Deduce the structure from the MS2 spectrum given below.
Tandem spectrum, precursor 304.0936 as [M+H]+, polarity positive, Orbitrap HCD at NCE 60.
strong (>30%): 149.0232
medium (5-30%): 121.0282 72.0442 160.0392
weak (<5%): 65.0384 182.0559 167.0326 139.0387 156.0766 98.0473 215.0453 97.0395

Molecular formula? C14H13N3O5
What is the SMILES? COc1ncc(NC(=O)c2ccc3c(c2)OCO3)c(OC)n1
